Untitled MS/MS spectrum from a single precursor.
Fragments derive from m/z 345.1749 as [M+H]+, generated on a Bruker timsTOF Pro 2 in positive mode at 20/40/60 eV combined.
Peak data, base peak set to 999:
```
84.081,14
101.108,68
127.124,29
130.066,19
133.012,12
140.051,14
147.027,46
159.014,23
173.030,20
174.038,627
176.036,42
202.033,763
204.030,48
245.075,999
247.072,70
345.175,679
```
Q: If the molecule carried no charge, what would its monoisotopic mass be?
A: 344.1671
Q: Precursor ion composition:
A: C18H25N4OS+
Q: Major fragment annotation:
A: 245.075 C13H13N2OS+; 202.033 C11H8NOS+; 174.038 C10H8NS+
Q: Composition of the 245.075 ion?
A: C13H13N2OS+
Q: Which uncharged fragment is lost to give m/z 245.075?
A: C5H12N2
Q: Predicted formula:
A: C18H24N4OS
Q: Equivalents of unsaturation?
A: 9
Q: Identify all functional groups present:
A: amide; tertiary amine; benzene ring; piperazine; thiazole
Q: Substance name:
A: 4-(4-methyl-1,3-thiazol-2-yl)-N-[2-(4-methylpiperazin-1-yl)ethyl]benzamide
Q: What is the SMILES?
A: Cc1csc(-c2ccc(C(=O)NCCN3CCN(C)CC3)cc2)n1
